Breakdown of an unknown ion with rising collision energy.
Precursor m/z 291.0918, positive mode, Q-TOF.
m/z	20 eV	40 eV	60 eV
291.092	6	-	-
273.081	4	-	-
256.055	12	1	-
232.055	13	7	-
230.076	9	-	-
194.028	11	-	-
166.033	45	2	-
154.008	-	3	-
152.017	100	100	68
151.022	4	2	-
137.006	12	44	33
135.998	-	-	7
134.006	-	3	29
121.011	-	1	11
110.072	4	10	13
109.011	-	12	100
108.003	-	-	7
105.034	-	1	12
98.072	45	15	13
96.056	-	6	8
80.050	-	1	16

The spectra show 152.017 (C7H6NOS+) as the strongest signal at low energy, with 109.011 (C6H5S+) taking its place at high energy.
Which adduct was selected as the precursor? [M+H]+. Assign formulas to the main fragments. 256.055 C13H10N3OS+, 232.055 C11H10N3OS+, 194.028 C9H8NO2S+, 166.033 C8H8NOS+, 152.017 C7H6NOS+, 137.006 C7H5OS+, 134.006 C7H4NS+, 121.011 C7H5S+. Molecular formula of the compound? C13H14N4O2S. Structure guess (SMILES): Cn1ccc(NC(=O)c2ccccc2SCC(N)=O)n1.
